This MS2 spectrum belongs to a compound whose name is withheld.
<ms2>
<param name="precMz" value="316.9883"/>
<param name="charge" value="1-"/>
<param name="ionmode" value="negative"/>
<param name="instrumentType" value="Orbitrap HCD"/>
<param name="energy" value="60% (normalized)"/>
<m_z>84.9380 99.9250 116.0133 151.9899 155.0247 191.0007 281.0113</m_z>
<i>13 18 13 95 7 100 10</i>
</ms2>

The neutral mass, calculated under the [M-H]- assumption, is 316.9883 + 1.0073 = 317.9956 Da.
46 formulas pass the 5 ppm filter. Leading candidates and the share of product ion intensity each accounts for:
C14H8ClN2O3P -1.7 ppm, 88%
C15H8Cl2N2O2 -2.2 ppm, 88%
C6H10Cl2FN6O2P -2.6 ppm, 88%
C10H5ClF2N4O4 -3.7 ppm, 88%
Result: C15H8Cl2N2O2 (-2.2 ppm, RDBE 12). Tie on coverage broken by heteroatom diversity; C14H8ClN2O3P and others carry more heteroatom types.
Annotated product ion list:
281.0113 C15H6ClN2O2-, loss of hydrogen chloride (ClH)
151.9899 C7H3ClNO-, loss of C8H4ClNO
116.0133 C7H2NO-, loss of C8H5Cl2NO
Top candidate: 5-chloro-2-[(5-chloro-1,3-benzoxazol-2-yl)methyl]-1,3-benzoxazole, C15H8Cl2N2O2, SMILES c1c(Cl)ccc2oc(Cc3nc4cc(Cl)ccc4o3)nc12
